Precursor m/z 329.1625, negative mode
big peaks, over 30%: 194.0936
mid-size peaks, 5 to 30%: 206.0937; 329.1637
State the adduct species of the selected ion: [M-H]-
Chemical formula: C17H22N4O3
Which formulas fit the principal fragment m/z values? 206.0937 C10H12N3O2-, 194.0936 C9H12N3O2-
What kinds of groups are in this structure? amide; pyridine; pyrazole
Predicted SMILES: Cc1cc(C)c(CNC(=O)c2n[nH]c3c2CC(C)OC3C)c(=O)[nH]1
Instrument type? Orbitrap ID-X
Energy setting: 20% (normalized)
